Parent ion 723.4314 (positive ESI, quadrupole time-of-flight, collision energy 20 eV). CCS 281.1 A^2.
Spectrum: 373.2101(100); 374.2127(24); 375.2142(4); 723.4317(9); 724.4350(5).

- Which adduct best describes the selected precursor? [2M+Na]+
- Assigned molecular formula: C19H30N2O4
- What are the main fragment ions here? 373.2101 C19H30N2NaO4+
